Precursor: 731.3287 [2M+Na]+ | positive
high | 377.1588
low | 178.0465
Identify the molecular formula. C19H22N4O3. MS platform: Bruker timsTOF Pro 2. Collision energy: 60 eV. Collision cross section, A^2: 282.6.
